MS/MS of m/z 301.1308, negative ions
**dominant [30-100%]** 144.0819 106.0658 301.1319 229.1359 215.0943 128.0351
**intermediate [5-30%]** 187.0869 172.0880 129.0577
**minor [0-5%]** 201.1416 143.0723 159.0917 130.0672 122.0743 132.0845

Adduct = [M-H]-
Candidate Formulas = C15H18N4O3 (+0.6 ppm), C12H24F2O4S (+5.8 ppm), C8H23FN6OS2 (+7.3 ppm), C11H14N10O (+9.5 ppm); 34 CHNOPSFCl formulas within 10 ppm
Formula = C15H18N4O3
Precursor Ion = C15H17N4O3-
Smiles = Cc1cccc(-n2nnc(C(=O)NCC(C)C(=O)O)c2C)c1
Instrument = Bruker timsTOF Pro 2
Collision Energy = 20/40/60 eV combined
Ccs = 182.9
